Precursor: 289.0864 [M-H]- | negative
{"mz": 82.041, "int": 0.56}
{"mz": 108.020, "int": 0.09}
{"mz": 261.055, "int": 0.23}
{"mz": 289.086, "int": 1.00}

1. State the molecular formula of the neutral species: C14H15ClN4O
2. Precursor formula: C14H14ClN4O-
3. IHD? 9
4. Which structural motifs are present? urea; benzene ring; pyrazole; aryl chloride
5. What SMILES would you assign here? O=C(Nc1cn[nH]c1)NC1(c2ccc(Cl)cc2)CCC1
6. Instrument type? Bruker timsTOF Pro 2
7. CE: 20/40/60 eV combined
8. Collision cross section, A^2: 173.4
